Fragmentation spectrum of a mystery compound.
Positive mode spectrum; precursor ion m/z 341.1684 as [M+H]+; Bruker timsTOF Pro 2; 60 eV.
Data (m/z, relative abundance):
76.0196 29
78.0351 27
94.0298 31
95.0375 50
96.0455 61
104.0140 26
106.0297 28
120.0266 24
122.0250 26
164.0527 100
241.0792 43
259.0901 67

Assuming [M+H]+, what neutral mass results? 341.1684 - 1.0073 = 340.1611 Da.
Against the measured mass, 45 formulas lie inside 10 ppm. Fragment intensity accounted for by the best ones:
C14H23F3N2O4 +0.4 ppm, 100%
C12H20N8O4 +1.1 ppm, 100%
C17H22F2N2O3 +3.7 ppm, 100%
C13H21FN8S +5.1 ppm, 95%
Tie-break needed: C17H22F2N2O3 = C12H20N8O4 on fragment coverage. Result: C17H22F2N2O3 (+3.7 ppm, RDBE 7).
Identify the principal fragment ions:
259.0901 C11H13F2N2O3+, loss of C6H10
241.0792 C11H11F2N2O2+, loss of C6H12O
164.0527 C6H8F2NO2+, loss of C11H15NO
120.0266 C4H4F2NO+, loss of C13H19NO2
Substructure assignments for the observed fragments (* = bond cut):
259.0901 *Oc1cc(C(=O)N2CCOC(C(F)F)C2)ccn1
241.0792 *c1cc(C(=O)N2CCOC(C(F)F)C2)ccn1
164.0527 *C(=O)N1CCOC(C(F)F)C1
The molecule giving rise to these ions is FC(F)C1CN(C(=O)c2ccnc(OC3CCCCC3)c2)CCO1 (C17H22F2N2O3).
